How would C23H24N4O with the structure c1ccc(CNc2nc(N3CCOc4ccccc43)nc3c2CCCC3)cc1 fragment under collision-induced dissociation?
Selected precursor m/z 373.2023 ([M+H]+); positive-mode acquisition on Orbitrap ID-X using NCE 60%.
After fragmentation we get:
m=373.204 i=7 = C23H25N4O+ / m=345.172 i=4 = C21H21N4O+ / m=282.149 i=3 = C16H18N4O+ / m=281.141 i=100 = C16H17N4O+ / m=267.161 i=6 = C16H19N4+ / m=267.125 i=22 = C15H15N4O+ / m=265.146 i=59 = C16H17N4+ / m=253.145 i=5 = C15H17N4+ / m=240.114 i=6 = C14H14N3O+ / m=149.095 i=31 = C8H11N3+ / m=148.087 i=6 = C8H10N3+ / m=91.054 i=85 = C7H7+
